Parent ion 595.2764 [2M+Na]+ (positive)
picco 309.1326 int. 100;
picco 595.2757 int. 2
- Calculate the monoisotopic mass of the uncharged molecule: 286.1430
- Proposed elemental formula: C15H18N4O2
- Annotate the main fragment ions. 309.1326 C15H18N4NaO2+
- MS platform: Bruker timsTOF Pro 2
- Energy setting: 20 eV
- CCS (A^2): 233.2
